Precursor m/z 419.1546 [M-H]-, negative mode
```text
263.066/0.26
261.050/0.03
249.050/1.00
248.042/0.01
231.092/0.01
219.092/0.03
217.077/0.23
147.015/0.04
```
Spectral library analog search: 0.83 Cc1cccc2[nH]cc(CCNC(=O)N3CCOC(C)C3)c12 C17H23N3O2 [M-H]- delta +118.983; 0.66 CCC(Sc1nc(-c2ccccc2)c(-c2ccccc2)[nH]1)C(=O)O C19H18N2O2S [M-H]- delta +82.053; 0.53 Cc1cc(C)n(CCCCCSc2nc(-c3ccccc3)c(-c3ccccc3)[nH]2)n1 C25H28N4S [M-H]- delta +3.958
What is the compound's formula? C23H24N4O2S
State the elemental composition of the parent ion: C23H23N4O2S-
Label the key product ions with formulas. 263.066 C16H11N2S-, 249.050 C15H9N2S-, 217.077 C15H9N2-
Output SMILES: c1(SCC(=O)N2CCC(C(N)=O)CC2)nc(-c2ccccc2)c(-c2ccccc2)[nH]1
Instrument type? Bruker timsTOF Pro 2
Energy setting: 60 eV
CCS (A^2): 198.5
